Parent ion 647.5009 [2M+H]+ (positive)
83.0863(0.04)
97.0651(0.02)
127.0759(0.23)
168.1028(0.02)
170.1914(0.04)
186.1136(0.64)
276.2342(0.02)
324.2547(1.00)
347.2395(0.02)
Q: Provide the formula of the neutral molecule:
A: C19H33NO3
Q: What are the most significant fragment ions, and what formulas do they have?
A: 324.2547 C19H34NO3+, 186.1136 C9H16NO3+, 170.1914 C11H24N+, 127.0759 C7H11O2+, 83.0863 C6H11+
Q: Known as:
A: N-(4-tert-butylcyclohexyl)-N-methyl-hexahydro-1H-furo[3,4-c]pyran-1-carboxamide
Q: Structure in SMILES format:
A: CN(C(=O)C1OCC2COCCC21)C1CCC(C(C)(C)C)CC1
Q: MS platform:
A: Bruker timsTOF Pro 2
Q: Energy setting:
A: 60 eV
Q: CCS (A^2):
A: 262.0
